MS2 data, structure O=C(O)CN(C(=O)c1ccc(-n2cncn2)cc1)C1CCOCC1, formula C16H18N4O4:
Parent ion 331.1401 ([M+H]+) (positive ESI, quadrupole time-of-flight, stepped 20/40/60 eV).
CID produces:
strong (>30%): 190.062 331.140 [C16H19N4O4+]
medium (5-30%): 145.040 145.064 172.051 [C9H6N3O+] 201.077 [C10H9N4O+] 203.093 [C10H11N4O+] 287.150 [C15H19N4O2+]
CCS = 189.9
